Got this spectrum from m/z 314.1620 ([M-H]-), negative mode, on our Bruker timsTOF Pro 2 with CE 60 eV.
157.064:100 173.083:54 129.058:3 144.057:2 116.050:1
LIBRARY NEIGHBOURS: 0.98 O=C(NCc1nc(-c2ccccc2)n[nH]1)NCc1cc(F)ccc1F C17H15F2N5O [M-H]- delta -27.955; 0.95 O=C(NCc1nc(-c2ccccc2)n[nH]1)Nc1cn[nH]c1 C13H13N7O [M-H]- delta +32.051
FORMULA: C16H21N5O2
SMILES: O=C(NCc1nc(-c2ccccc2)n[nH]1)NC1CCC(O)CC1
NAME: 1-(4-hydroxycyclohexyl)-3-[(3-phenyl-1H-1,2,4-triazol-5-yl)methyl]urea
